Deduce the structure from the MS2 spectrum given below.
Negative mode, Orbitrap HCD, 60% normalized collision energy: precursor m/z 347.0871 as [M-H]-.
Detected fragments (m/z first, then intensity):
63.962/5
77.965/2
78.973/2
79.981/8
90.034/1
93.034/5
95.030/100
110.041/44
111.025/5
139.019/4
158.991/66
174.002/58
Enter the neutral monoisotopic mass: 348.0944. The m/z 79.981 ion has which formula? H2NO2S-. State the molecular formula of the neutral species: C17H17FN2O3S. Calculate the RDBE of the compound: 10. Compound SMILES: O=C1CCC(NS(=O)(=O)c2ccc(F)cc2)C(c2ccccc2)N1. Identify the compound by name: rac-4-fluoro-N-[(2R,3S)-6-oxo-2-phenylpiperidin-3-yl]benzene-1-sulfonamide.
